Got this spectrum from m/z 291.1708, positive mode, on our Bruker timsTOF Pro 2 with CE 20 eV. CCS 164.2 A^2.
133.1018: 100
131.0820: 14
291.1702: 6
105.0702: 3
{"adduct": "[M+H]+", "neutral_mass": "290.1630", "formula": "C16H22N2O3", "precursor_ion": "C16H23N2O3+", "smiles": "Cc1ccc(C(C)(C)C(=O)N2CCOC(C(N)=O)C2)cc1"}
